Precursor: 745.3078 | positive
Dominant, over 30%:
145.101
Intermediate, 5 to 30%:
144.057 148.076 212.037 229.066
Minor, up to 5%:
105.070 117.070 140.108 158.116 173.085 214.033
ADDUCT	[2M+H]+
FORMULA	C20H24N2O3S
FRAGMENTS	212.037 C9H10NO3S+; 148.076 C9H10NO+; 145.101 C11H13+; 117.070 C9H9+
SMILES	c12ccccc1C(NC(=O)c1cc(S(N)(=O)=O)cc(C)c1C)CC2(C)C
INSTRUMENT	Bruker timsTOF Pro 2
COLLISION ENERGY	60 eV
CCS	269.7
